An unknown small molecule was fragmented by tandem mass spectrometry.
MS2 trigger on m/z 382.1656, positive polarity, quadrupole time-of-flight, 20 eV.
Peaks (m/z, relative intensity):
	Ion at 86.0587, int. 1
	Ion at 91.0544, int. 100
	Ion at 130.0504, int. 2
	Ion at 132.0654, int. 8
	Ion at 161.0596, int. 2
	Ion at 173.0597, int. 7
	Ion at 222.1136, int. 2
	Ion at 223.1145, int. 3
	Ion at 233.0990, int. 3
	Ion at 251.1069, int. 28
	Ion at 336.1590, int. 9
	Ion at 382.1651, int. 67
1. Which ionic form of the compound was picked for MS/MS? [M+H]+
2. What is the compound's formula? C22H23NO5
3. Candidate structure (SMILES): O=C(O)C1CN(C(=O)C2CC2c2ccc(OCc3ccccc3)cc2)CCO1
4. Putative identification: 4-{2-[4-(benzyloxy)phenyl]cyclopropanecarbonyl}morpholine-2-carboxylic acid
